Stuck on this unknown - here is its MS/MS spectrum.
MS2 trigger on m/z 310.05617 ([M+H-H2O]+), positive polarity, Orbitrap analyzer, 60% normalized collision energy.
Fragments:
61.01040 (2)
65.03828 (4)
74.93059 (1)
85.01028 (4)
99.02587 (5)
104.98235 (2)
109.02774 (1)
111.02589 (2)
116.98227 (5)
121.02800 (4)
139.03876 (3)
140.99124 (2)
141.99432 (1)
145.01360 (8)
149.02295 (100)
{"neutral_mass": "327.0599", "precursor_ion": "C14H16NO3S2+", "fragments": "149.02295 C8H5O3+; 145.01360 C6H9S2+; 116.98227 C4H5S2+", "formula": "C14H17NO4S2", "rdbe": "7", "smiles": "O=C(NCC1(O)CSCCSC1)c1ccc2c(c1)OCO2"}
